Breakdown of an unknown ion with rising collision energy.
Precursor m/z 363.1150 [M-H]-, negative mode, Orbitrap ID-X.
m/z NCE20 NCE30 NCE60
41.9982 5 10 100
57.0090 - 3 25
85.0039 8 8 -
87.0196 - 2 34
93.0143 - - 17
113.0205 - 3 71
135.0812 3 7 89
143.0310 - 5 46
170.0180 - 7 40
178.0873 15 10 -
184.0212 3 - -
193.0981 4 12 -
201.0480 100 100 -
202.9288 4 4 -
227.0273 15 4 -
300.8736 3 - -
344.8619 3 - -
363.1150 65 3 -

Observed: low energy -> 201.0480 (C8H7F2N2O2-) base peak; high energy -> 41.9982 (CNO-) base peak.
Q: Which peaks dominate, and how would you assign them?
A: 227.0273 C9H5F2N2O3-, 201.0480 C8H7F2N2O2-, 193.0981 C10H13N2O2-, 178.0873 C10H12NO2-, 170.0180 C8H4F2O2-, 143.0310 C7H5F2O-, 135.0812 C9H11O-, 113.0205 C6H3F2-
Q: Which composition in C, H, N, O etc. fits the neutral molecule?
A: C18H18F2N2O4
Q: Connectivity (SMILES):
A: CCc1c(C(=O)NNC(=O)C(O)c2cc(F)cc(F)c2)ccc(O)c1C
